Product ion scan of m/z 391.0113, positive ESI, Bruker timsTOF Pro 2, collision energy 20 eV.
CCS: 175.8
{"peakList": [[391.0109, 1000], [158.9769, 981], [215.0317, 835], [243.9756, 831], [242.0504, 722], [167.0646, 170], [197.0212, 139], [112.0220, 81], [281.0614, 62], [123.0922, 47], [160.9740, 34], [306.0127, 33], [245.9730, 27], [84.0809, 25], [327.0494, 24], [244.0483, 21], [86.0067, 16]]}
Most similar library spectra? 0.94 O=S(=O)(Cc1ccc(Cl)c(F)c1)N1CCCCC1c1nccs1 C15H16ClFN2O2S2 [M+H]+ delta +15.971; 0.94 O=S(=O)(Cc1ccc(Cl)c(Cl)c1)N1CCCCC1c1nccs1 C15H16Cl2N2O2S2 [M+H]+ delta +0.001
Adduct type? [M+H]+
Which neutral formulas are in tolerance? C12H11ClN4O7S (+0.8 ppm), C11H13Cl2FN2O8 (+1.9 ppm), C15H16Cl2N2O2S2 (+2.6 ppm), C12H4F2N10S2 (+2.7 ppm), C9H8ClF4N6O3P (+5.1 ppm); 234 CHNOPSFCl formulas within 10 ppm
Composition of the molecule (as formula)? C15H16Cl2N2O2S2
Formula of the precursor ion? C15H17Cl2N2O2S2+
Structure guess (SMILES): O=S(=O)(Cc1c(Cl)cccc1Cl)N1CCCCC1c1nccs1
